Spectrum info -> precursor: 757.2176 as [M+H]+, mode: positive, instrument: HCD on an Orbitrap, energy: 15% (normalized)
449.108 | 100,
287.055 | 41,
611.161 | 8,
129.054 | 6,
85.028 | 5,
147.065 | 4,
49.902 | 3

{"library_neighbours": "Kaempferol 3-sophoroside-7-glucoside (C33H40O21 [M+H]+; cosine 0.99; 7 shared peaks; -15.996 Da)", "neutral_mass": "756.2113", "formula": "C33H40O20", "fragments": "611.161 C27H31O16+, 449.108 C21H21O11+, 287.055 C15H11O6+", "class": "Flavonoids / Flavonoid glycosides", "np_class": "Shikimates and Phenylpropanoids / Flavonoids / Flavonols", "smiles": "CC1OC(OC2C(Oc3c(-c4ccc(O)cc4)oc4cc(OC5OC(CO)C(O)C(O)C5O)cc(O)c4c3=O)OC(CO)C(O)C2O)C(O)C(O)C1O", "name": "Kaempferol 3-O-neohesperidoside 7-O-glucoside"}
